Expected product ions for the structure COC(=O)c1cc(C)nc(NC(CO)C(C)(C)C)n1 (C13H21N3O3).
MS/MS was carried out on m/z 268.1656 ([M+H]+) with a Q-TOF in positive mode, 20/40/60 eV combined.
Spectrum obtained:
>30%: 108.056 / 168.077 / 268.166
5-30%: 67.030 / 136.051 / 180.077
<5%: 120.056 / 126.067 / 194.093 / 250.156
